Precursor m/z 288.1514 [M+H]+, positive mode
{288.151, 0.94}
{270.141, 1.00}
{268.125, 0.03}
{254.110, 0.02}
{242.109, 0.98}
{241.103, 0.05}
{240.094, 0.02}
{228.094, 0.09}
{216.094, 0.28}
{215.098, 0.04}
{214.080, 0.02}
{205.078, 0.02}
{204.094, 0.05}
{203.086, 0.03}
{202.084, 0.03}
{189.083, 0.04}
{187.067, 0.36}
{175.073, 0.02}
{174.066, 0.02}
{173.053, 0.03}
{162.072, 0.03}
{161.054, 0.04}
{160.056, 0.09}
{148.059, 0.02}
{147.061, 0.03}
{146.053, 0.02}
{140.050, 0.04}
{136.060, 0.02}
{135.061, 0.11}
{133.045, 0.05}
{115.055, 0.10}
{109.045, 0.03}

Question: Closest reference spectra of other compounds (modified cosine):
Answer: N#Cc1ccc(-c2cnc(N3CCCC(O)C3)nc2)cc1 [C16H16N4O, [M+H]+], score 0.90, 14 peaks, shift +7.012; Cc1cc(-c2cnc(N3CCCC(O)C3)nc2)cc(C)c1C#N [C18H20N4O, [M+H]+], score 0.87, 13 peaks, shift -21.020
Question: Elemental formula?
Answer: C16H18FN3O
Question: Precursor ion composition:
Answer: C16H19FN3O+
Question: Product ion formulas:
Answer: 270.141 C16H17FN3+; 242.109 C14H13FN3+; 187.067 C11H8FN2+
Question: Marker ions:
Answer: 109.045 = fluorobenzyl
Question: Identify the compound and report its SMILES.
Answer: Cc1cccc(-c2cnc(N3CCCC(O)C3)nc2)c1F
Question: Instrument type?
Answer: Bruker timsTOF Pro 2
Question: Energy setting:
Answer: stepped 20/40/60 eV
Question: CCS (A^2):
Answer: 168.7
